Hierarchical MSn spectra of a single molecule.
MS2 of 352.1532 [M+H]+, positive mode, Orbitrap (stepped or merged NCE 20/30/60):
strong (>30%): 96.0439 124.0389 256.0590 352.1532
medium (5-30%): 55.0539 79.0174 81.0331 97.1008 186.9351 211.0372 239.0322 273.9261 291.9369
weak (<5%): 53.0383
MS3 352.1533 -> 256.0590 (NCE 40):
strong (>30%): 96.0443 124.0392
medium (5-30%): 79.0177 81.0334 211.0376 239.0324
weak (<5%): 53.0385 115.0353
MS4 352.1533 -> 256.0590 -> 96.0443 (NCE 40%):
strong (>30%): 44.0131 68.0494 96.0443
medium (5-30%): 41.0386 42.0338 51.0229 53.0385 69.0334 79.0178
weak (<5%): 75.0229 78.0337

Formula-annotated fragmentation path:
C16H22F4NO3+ -(C7H12)-> C9H10F4NO3+ -(C4H4F4O2)-> C5H6NO+
Chemical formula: C16H21F4NO3
Deduced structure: O=C(NC1CCCCCC1)c1ccc(COCC(F)(F)C(F)F)o1
